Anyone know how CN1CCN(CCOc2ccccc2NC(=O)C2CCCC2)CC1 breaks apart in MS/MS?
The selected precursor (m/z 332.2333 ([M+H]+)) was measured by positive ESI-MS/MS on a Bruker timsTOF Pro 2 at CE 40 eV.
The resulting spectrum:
|peak|mass/charge|RelativeIntensity|
|:---|:---|:---|
|1|127.124|999|
|2|84.081|431|
|3|70.065|227|
|4|98.084|119|
|5|112.100|61|
|6|69.070|25|
|7|236.175|25|
|8|97.077|24|
